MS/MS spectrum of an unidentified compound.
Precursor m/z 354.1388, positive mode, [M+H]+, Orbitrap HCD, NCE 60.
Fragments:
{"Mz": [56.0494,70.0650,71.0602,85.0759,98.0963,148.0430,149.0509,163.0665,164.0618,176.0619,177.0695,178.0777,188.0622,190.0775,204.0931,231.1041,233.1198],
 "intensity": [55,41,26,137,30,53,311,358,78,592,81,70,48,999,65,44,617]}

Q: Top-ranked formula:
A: C15H20FN5O2S
Q: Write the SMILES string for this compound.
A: CC(C)NS(=O)(=O)N1CCN(c2ncnc3c(F)cccc23)CC1
